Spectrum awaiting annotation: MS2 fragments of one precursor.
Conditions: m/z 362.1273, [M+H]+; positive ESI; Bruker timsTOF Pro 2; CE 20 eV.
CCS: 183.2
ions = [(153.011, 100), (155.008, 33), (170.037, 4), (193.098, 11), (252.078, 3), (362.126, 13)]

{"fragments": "193.098 C10H13N2O2+; 170.037 C8H9ClNO+; 153.011 C8H6ClO+", "formula": "C18H20ClN3O3", "groups": "amide, benzene ring, aryl chloride", "smiles": "Cc1cccc(C(=O)NC2(c3nc(C4CC4)no3)CCOCC2)c1Cl"}
